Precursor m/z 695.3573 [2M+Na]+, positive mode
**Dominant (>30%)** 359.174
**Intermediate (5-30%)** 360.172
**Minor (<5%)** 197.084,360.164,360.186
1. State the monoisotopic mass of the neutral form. 336.1849
2. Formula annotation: C18H25FN2O3
3. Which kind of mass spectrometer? Bruker timsTOF Pro 2
4. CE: stepped 20/40/60 eV
5. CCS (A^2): 259.4
